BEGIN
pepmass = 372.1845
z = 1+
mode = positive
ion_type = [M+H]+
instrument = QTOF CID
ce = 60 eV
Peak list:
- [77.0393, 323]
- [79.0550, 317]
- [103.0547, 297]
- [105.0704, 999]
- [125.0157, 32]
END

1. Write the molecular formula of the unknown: C21H26ClN3O
2. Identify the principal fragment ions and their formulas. 125.0157 C7H6Cl+; 105.0704 C8H9+; 103.0547 C8H7+; 79.0550 C6H7+; 77.0393 C6H5+
3. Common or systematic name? 1-{[3-({[(2-chlorophenyl)methyl]amino}methyl)phenyl]methyl}piperidine-3-carboxamide
4. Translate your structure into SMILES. NC(=O)C1CCCN(Cc2cccc(CNCc3ccccc3Cl)c2)C1
